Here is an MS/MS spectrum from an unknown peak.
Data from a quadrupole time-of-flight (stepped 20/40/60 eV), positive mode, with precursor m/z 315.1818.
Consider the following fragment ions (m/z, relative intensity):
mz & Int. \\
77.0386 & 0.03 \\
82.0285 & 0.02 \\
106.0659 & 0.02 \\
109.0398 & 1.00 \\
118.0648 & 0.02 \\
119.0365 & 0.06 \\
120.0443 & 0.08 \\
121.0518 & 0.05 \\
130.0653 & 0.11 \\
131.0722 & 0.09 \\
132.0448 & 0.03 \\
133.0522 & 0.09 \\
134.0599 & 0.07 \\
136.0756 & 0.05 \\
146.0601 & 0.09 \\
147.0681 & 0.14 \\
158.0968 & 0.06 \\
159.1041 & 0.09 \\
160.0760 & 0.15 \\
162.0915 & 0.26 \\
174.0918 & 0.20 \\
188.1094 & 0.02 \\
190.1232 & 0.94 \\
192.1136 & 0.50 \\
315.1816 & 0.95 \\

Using [M+H]+, the arithmetic 315.1818 - 1.0073 gives 314.1745 Da for M.
Entry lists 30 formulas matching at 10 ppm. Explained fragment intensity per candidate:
C17H22N4O2 +0.8 ppm, 96%
C12H23ClN8 +3.5 ppm, 83%
C10H19FN10O +5.7 ppm, 98%
Coverage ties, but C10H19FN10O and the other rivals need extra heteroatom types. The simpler C17H22N4O2 is right (+0.8 ppm; RDBE 9).
Explaining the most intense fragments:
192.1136 C10H14N3O+, loss of C7H9NO
190.1232 C12H16NO+, loss of C5H7N3O
174.0918 C11H12NO+, loss of C6H11N3O
162.0915 C10H12NO+, loss of C7H11N3O
160.0760 C10H10NO+, loss of C7H13N3O
147.0681 C7H7N4+, loss of C10H16O2
146.0601 C9H8NO+, loss of C8H15N3O
130.0653 C9H8N+, loss of C8H15N3O2
109.0398 C5H5N2O+, loss of C12H18N2O
Fragments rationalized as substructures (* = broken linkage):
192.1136 *CCCC(C*)NC(=O)c1cnn(C)c1
190.1232 *C1CCCN(c2ccccc2OC)C1
174.0918 *Oc1ccccc1N1CCCC(*)C1
109.0398 *C(=O)c1cnn(C)c1
Hence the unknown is C1(NC(=O)c2cnn(C)c2)CCCN(c2ccccc2OC)C1, corresponding to C17H22N4O2.
